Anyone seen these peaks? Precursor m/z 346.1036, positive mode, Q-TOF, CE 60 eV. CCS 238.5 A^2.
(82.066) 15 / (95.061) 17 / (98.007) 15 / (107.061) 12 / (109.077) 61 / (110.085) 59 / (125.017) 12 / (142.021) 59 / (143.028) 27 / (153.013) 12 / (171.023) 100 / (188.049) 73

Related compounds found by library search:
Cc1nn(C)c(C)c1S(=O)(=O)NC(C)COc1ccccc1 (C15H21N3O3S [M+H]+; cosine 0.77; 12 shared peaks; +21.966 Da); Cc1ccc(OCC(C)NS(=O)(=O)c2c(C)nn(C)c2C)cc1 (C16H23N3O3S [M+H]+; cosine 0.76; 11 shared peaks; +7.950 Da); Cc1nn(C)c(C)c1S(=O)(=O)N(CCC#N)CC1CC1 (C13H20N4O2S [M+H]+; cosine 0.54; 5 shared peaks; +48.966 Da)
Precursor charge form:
[M+H]+
Formulas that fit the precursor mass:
C14H17F2N3O3S (+1.3 ppm), C17H16FN3O2S (+4.6 ppm), C11H17Cl2N9 (-6.0 ppm), C11H18ClF6NO2 (+9.6 ppm), C11H13F2N7O4 (-9.8 ppm); 83 CHNOPSFCl formulas within 10 ppm
Which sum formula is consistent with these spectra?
C14H17F2N3O3S
Which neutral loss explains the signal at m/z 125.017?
C9H13F2NO3
What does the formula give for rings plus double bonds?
7
Identify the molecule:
N-[2-(3,4-difluorophenoxy)ethyl]-1,3,5-trimethyl-1H-pyrazole-4-sulfonamide
Structure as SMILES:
Cc1nn(C)c(C)c1S(=O)(=O)NCCOc1ccc(F)c(F)c1
